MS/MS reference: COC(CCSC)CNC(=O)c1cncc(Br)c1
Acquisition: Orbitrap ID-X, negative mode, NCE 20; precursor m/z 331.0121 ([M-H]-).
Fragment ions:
331.0105/1.00 C12H16BrN2O2S-
283.0073/0.92 C11H12BrN2O2-
78.9181/0.54 Br-
46.9955/0.46 CH3S-
155.9444/0.29 C5H3BrN-
250.9811/0.07 C10H8BrN2O-
298.9844/0.06 C11H12BrN2OS-
198.9500/0.04 C6H4BrN2O-
